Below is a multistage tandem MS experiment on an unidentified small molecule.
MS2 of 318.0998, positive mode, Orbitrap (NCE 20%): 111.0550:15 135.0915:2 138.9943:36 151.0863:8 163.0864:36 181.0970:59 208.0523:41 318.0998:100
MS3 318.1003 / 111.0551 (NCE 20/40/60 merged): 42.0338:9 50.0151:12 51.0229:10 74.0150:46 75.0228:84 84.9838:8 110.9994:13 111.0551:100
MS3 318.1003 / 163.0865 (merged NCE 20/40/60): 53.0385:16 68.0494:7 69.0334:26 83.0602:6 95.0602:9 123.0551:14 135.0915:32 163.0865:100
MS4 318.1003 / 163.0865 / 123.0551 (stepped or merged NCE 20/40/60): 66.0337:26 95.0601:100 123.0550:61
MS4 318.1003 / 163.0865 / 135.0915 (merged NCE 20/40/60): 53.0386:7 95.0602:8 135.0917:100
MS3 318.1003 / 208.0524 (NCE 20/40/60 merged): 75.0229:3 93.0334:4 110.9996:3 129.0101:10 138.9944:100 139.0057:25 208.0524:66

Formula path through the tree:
C16H17ClN3O2+, minus C11H10ClNO gives C5H7N2O+
C16H17ClN3O2+, minus C7H6ClNO gives C9H11N2O+, minus C3H4 gives C6H7N2O+
C16H17ClN3O2+, minus C7H6ClNO gives C9H11N2O+, minus CO gives C8H11N2+
C16H17ClN3O2+, minus C5H6N2O gives C11H11ClNO+
{"adduct": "[M+H]+", "formula": "C16H16ClN3O2", "smiles": "Cc1ccc(=O)n(CC2CN(C(=O)c3ccccc3Cl)C2)n1"}
